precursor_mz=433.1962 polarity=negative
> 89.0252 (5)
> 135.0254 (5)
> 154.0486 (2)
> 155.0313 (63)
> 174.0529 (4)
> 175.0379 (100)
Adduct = [M+HCOO]-
Candidate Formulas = C19H27F3N2O3 (+1.6 ppm), C27H26F2 (-5.8 ppm), C10H29FN10OS2 (+7.4 ppm), C17H35F2O3PS (-8.4 ppm); 80 CHNOPSFCl formulas within 10 ppm
Formula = C19H27F3N2O3
Name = 2-[2-methyl-4-(trifluoromethyl)phenoxy]-N-{[4-(2-methylpropyl)morpholin-2-yl]methyl}acetamide
Smiles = Cc1cc(C(F)(F)F)ccc1OCC(=O)NCC1CN(CC(C)C)CCO1
Instrument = Bruker timsTOF Pro 2
Collision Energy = 60 eV
Ccs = 200.5
